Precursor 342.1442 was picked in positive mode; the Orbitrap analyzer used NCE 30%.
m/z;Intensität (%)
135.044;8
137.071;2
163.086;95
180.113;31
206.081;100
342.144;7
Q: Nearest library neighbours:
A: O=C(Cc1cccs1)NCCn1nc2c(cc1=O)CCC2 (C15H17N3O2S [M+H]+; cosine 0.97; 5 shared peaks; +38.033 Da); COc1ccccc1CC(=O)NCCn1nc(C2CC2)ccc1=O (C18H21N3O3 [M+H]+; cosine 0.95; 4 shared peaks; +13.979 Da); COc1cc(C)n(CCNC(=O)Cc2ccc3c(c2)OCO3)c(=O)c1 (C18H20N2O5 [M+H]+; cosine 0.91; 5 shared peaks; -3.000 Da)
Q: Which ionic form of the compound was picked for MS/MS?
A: [M+H]+
Q: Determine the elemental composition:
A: C18H19N3O4
Q: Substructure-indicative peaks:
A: 135.044 = methylenedioxybenzyl or methoxybenzoyl
Q: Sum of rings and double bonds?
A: 11
Q: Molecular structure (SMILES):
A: O=C(Cc1ccc2c(c1)OCO2)NCCn1nc2c(cc1=O)CCC2
